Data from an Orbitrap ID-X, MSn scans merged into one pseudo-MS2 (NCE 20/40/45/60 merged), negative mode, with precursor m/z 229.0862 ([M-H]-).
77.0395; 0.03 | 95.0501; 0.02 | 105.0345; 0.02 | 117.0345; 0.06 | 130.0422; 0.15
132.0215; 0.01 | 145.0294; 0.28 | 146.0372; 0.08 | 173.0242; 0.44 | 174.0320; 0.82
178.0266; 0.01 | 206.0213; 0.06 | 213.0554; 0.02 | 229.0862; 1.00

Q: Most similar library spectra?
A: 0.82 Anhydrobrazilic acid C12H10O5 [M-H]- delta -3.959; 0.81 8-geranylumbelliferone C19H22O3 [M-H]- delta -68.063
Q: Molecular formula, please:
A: C14H14O3
Q: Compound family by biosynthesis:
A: Shikimates and Phenylpropanoids / Coumarins
Q: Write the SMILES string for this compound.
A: CC(C)=CCc1cc2ccc(=O)oc2cc1O
Q: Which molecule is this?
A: Demethylsuberosin
Q: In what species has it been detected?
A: Angelica gigas, Brosimum rubescens, among others
